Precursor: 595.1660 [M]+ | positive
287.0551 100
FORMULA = C27H31O15+
FRAGMENTS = 287.0551 C15H11O6+
CLASS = Flavonoids
NP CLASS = Shikimates and Phenylpropanoids > Flavonoids > Anthocyanidins
SMILES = c1c(OC2OC(COC3OC(C)C(O)C(O)C3O)C(O)C(O)C2O)c(-c2ccc(O)c(O)c2)[o+]c2cc(O)cc(O)c12
NAME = Cyanidin 3-O-rutinoside
REPORTED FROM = Prunus avium, Rubus idaeus, Ribes nigrum, Punica granatum, among others
INSTRUMENT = Orbitrap ID-X
COLLISION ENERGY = 60% (normalized)
